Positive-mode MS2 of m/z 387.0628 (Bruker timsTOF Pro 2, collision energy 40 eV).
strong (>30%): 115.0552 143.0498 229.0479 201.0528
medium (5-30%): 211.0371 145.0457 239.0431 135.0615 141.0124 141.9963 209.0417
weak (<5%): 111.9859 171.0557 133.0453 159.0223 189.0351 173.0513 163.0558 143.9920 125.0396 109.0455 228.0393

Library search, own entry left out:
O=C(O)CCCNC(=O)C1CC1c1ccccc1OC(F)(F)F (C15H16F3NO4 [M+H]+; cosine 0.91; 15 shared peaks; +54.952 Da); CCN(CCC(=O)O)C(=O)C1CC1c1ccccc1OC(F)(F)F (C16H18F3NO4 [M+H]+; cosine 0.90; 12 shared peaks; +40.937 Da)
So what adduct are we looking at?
[M+H]+
Determine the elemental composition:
C16H13F3N2O4S
MS2 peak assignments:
211.0371 C11H6F3O+; 201.0528 C10H8F3O+; 145.0457 C7H7F2O+
Key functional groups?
carboxylic acid, amide, benzene ring, thiazole, trifluoromethyl
Tentative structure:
O=C(O)c1csc(CNC(=O)C2CC2c2ccccc2OC(F)(F)F)n1
Known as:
2-[({2-[2-(trifluoromethoxy)phenyl]cyclopropyl}formamido)methyl]-1,3-thiazole-4-carboxylic acid
